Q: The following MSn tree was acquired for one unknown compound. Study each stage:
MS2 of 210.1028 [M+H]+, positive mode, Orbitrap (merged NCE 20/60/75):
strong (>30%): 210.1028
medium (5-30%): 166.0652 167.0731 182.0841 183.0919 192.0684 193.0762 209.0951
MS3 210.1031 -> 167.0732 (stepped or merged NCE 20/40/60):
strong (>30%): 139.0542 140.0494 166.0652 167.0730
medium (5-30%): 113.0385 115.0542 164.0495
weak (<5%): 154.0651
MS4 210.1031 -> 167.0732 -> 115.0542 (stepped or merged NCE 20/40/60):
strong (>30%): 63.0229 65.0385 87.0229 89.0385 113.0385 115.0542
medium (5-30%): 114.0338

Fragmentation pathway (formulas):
C13H12N3+ -(CH3N2)-> C12H9N+
- Anyone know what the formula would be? C13H11N3
- Best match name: Proflavine
- SMILES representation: Nc1ccc2cc3ccc(N)cc3nc2c1
